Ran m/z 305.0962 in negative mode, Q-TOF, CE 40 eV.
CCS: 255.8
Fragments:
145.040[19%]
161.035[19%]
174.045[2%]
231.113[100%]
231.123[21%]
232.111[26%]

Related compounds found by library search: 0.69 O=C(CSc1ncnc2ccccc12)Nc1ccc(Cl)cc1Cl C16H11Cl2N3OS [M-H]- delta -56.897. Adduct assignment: [M-H]-. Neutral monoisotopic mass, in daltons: 306.1038. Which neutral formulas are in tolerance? C12H22ClF3OS (+0.9 ppm), C15H18N2O3S (-1.1 ppm), C10H18F4N2O2S (+3.2 ppm); 52 CHNOPSFCl formulas within 10 ppm. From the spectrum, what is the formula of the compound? C15H18N2O3S. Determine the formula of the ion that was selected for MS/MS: C15H17N2O3S-. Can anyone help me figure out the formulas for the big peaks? 145.040 C8H5N2O-. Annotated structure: CC(C)CCn1c(SCC(=O)O)nc2ccccc2c1=O.
